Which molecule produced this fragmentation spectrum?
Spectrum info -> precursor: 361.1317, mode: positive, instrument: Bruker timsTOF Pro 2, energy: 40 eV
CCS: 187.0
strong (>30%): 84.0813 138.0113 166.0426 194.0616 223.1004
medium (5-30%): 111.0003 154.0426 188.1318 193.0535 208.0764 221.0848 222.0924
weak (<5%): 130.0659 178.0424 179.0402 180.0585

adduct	[M+H]+
formula	C19H21ClN2O3
smiles	O=C(O)c1ccccc1OCCN1CCN(c2ccc(Cl)cc2)CC1
